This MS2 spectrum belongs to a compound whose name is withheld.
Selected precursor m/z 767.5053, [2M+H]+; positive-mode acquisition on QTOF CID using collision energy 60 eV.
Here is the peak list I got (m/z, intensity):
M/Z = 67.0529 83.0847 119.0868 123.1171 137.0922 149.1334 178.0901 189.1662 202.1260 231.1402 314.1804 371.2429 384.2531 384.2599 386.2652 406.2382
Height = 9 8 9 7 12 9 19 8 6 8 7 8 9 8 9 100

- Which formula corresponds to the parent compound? C21H37NO3S
- Putative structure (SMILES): CCC(C)(C)C1CCC2(CC1)CC2C(=O)N1CCC(S(=O)(=O)CC)CC1
